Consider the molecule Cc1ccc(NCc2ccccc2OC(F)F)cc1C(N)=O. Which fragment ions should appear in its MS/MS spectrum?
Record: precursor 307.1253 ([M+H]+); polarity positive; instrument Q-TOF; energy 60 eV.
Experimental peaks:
strong (>30%): 83.029 109.045 [C7H6F+]
medium (5-30%): 77.039 [C6H5+] 107.050 [C7H7O+]
weak (<5%): 79.055 [C6H7+] 89.039 [C7H5+] 106.065 [C7H8N+]
Collision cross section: 170.4
